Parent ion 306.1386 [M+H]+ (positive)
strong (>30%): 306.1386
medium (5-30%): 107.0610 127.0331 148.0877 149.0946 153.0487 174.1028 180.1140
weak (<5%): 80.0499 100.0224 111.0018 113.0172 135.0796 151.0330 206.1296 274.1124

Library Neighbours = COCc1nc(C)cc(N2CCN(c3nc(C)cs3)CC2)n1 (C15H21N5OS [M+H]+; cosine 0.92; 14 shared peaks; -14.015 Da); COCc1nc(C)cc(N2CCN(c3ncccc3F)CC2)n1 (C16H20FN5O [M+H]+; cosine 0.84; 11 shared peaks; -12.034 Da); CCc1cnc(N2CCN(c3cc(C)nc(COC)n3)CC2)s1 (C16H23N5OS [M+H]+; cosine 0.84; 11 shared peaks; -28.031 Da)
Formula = C14H19N5OS
Fragments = 206.1296 C11H16N3O+, 180.1140 C9H14N3O+, 174.1028 C10H12N3+, 153.0487 C7H9N2S+, 148.0877 C8H10N3+, 127.0331 C5H7N2S+, 111.0018 C4H3N2S+, 107.0610 C6H7N2+
Smiles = COCc1nc(C)cc(N2CCN(c3nccs3)CC2)n1
Instrument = Bruker timsTOF Pro 2
Collision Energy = stepped 20/40/60 eV
Ccs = 174.2
